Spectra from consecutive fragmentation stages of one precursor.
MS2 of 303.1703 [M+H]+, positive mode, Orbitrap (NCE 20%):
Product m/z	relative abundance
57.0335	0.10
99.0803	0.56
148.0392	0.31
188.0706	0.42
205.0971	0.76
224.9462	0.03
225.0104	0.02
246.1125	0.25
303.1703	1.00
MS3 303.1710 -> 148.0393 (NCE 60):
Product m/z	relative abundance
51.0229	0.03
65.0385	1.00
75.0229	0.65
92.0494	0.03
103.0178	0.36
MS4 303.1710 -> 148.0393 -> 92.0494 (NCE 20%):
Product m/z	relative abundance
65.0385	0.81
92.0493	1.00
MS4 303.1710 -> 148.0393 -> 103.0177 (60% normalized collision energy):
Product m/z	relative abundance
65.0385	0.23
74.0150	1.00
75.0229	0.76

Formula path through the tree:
C17H23N2O3+ -(C9H17NO)-> C8H6NO2+ -(C2O2)-> C6H6N+
C17H23N2O3+ -(C9H17NO)-> C8H6NO2+ -(CH3NO)-> C7H3O+
{"formula": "C17H22N2O3", "smiles": "CC1(NC(=O)c2ccc(C(=O)NC3CC3)cc2)CCCOC1"}
